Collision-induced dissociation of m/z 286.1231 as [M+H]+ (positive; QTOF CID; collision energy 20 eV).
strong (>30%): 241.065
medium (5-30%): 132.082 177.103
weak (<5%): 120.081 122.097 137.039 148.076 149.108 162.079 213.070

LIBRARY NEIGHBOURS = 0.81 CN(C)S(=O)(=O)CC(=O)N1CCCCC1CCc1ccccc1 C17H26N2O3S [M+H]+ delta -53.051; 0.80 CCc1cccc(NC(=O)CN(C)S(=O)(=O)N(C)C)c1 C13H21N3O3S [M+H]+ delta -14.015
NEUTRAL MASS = 285.1147
CANDIDATE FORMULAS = C12H19N3O3S (+3.9 ppm), C8H19N3O8 (-4.9 ppm), C11H22Cl2FN3 (-5.8 ppm), C10H21FNO5P (+5.9 ppm); 29 CHNOPSFCl formulas within 10 ppm
FORMULA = C12H19N3O3S
FRAGMENTS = 241.065 C10H13N2O3S+, 177.103 C10H13N2O+, 132.082 C9H10N+
SMILES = Cc1cccc(C)c1NC(=O)CNS(=O)(=O)N(C)C
NAME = N-(2,6-dimethylphenyl)-2-[(dimethylsulfamoyl)amino]acetamide
